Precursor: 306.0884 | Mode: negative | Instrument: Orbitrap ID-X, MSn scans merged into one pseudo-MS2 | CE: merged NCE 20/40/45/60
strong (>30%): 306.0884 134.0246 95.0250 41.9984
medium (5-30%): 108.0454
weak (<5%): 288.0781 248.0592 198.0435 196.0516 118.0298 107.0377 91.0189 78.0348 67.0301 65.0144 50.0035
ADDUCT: [M-H]-
FORMULA: C17H13N3O3
SMILES: n1ccncc1Oc1cccc(C(=O)Nc2ccccc2O)c1
NAME: N-(2-hydroxyphenyl)-3-(pyrazin-2-yloxy)benzamide
